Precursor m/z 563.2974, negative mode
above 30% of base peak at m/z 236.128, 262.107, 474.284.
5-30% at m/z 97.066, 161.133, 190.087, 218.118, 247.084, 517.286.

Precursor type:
[M+HCOO]-
Neutral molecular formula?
C28H42N2O7
Hydrogen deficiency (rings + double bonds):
9
Canonical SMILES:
COC1CCC=C(C)C(=O)Nc2cc(O)cc(c2)CC(C)CC(OC)C(O)C(C)C=C(C)C1OC(N)=O
What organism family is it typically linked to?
Streptomycetaceae
Instrument:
Orbitrap ID-X
Energy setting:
merged NCE 15/20/60
